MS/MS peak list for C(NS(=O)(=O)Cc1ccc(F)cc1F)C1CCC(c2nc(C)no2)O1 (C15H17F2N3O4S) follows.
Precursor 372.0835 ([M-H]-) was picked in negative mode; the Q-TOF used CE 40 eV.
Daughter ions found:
138.067,100 (C6H8N3O-)
138.035,58
110.041,33
91.982,23 (CH2NO2S-)
304.109,21
190.066,21
63.962,16 (O2S-)
175.042,14
186.001,10
64.970,9 (HO2S-)
136.055,9
134.041,7
CCS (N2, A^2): 182.7
